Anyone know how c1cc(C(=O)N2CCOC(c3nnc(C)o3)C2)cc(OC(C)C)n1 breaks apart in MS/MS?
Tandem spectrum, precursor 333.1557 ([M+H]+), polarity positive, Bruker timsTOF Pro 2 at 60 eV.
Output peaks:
strong (>30%): 94.0288 [C5H4NO+] 122.0240 [C6H4NO2+]
medium (5-30%): 66.0338 [C4H4N+] 67.0178 [C4H3O+] 114.0553 [C5H8NO2+] 145.0399 [C8H5N2O+]
weak (<5%): 85.0398 [C3H5N2O+] 96.0441 [C5H6NO+] 117.0447 [C7H5N2+] 121.0401 [C6H5N2O+] 163.0504 [C8H7N2O2+] 165.0660 [C8H9N2O2+] 207.0778 [C10H11N2O3+]
CCS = 176.6
